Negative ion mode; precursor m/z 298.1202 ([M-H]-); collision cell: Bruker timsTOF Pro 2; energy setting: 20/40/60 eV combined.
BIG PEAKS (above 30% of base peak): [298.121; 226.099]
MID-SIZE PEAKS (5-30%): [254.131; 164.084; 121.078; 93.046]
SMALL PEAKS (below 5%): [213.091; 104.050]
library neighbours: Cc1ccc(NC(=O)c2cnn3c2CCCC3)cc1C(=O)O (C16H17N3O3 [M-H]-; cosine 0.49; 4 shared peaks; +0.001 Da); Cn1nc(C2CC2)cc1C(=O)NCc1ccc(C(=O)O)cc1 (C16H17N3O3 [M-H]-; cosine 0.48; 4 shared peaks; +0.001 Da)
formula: C16H17N3O3
precursor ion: C16H16N3O3-
fragments: 254.131 C15H16N3O-; 226.099 C13H12N3O-; 93.046 C5H5N2-
smiles: O=C(O)c1cccc(CNC(=O)c2cnc3n2CCCC3)c1
